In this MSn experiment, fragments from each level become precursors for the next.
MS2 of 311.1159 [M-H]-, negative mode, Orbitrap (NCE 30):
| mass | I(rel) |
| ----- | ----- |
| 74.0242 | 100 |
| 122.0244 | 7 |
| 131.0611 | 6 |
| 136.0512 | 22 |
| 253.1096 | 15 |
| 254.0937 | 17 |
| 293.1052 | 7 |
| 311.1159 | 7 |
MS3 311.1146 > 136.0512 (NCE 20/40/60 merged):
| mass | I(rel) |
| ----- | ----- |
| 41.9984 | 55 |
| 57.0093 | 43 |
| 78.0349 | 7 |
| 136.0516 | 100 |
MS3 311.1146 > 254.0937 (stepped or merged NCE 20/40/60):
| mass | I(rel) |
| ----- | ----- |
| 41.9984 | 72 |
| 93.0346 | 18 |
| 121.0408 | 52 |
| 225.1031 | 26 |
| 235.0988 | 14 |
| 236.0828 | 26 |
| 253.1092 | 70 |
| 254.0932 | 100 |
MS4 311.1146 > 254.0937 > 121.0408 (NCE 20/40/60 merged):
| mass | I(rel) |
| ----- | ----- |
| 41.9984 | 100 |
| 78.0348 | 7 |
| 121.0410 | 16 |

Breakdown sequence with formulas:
C16H15N4O3- -(C2H3NO)-> C14H12N3O2- -(C8H7NO)-> C6H5N2O-
Formula: C16H16N4O3
Smiles: CC(=NNC(=O)c1cccnc1)c1ccccc1OCC(N)=O
